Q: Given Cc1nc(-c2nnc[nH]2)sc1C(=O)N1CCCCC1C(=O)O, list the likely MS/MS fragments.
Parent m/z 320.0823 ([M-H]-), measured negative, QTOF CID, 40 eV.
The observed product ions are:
-----
70.997 -> 10
93.021 -> 100
127.008 -> 9
165.024 -> 18
-----
CCS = 175.5
